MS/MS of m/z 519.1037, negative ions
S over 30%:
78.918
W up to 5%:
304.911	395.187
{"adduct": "[M-H]-", "formula": "C26H25BrN4O3", "precursor_ion": "C26H24BrN4O3-", "fragments": "78.918 Br-", "diagnostic_ions": "78.918 = bromide", "class": "Organic acids and derivatives > Carboxylic acids and derivatives > Amino acids, peptides, and analogues", "smiles": "O=C(O)C(Cc1ccc(Nc2nccc3ccncc23)cc1)NC1=C(Br)C(=O)C12CCCCC2", "name": "Zaurategrast", "instrument": "Orbitrap ID-X", "collision_energy": "NCE 20"}
